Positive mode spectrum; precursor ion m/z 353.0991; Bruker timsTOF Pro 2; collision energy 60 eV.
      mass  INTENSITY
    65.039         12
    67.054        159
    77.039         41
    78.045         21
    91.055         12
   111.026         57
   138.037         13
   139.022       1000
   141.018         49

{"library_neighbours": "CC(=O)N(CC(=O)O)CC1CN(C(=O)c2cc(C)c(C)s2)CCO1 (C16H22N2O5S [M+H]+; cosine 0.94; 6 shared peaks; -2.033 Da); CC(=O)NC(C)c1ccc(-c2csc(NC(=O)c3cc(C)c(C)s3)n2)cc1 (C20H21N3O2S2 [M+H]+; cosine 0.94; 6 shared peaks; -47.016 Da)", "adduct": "[M+H]+", "neutral_mass": "352.0915", "formula": "C16H20N2O3S2", "precursor_ion": "C16H21N2O3S2+", "smiles": "Cc1cc(C(=O)NCc2ccccc2S(=O)(=O)N(C)C)sc1C", "name": "N-{[2-(dimethylsulfamoyl)phenyl]methyl}-4,5-dimethylthiophene-2-carboxamide"}
